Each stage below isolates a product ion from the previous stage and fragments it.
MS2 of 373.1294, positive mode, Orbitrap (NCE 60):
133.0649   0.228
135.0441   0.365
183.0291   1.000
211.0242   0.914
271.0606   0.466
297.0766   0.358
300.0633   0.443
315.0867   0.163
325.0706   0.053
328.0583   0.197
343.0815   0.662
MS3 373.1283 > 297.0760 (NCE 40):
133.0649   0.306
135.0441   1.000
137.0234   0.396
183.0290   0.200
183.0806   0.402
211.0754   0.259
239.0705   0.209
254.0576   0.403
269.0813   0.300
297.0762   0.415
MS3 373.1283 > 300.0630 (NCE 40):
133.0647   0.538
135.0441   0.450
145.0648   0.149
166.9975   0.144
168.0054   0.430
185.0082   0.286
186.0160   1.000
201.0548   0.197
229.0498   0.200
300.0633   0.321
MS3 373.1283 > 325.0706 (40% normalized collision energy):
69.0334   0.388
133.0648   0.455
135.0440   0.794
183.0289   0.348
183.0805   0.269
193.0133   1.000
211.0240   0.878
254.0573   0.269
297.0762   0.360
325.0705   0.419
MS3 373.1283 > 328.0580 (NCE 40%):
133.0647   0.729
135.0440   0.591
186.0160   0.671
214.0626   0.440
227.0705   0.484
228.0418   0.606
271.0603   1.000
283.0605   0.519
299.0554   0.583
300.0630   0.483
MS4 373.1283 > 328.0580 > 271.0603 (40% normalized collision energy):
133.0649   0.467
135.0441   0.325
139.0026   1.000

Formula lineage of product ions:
C20H21O7+ -(C3H8O2)-> C17H13O5+
C20H21O7+ -(C2H8O)-> C18H13O6+
C20H21O7+ -(C3H9)-> C17H12O7+
1. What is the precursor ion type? [M+H]+
2. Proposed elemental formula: C20H20O7
3. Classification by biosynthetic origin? Shikimates and Phenylpropanoids; Flavonoids
4. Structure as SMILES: c1cc(-c2cc(=O)c3c(OC)c(OC)c(OC)c(OC)c3o2)ccc1OC
5. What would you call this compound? Tangeretin
6. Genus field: Citrus
